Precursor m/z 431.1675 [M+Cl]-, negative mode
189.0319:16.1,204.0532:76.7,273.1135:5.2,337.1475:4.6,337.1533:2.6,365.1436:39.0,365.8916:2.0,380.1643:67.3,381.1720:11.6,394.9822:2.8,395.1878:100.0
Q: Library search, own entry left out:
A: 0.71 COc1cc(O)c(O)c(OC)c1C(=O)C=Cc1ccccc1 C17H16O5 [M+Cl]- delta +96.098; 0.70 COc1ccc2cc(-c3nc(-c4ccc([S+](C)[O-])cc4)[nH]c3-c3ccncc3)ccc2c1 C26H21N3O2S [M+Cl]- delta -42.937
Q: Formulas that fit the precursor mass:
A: C19H26F2N4O3 (+2.0 ppm), C17H28F4N4S (+2.6 ppm), C16H30F2N4O3S (-6.5 ppm), C11H27F3N6O6 (+9.3 ppm); 79 CHNOPSFCl formulas within 10 ppm
Q: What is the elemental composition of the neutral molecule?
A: C19H26F2N4O3
Q: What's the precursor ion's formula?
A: C19H26ClF2N4O3-
Q: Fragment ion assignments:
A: 395.1878 C19H25F2N4O3-
Q: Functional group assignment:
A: methoxy; tertiary amine; benzene ring; piperazine; pyrimidine
Q: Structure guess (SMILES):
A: CCC1CN(Cc2nc3cc(OC)c(OC)cc3c(=O)[nH]2)CCN1CC(F)F
Q: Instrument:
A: Bruker timsTOF Pro 2
Q: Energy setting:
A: 40 eV
Q: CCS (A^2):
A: 270.2
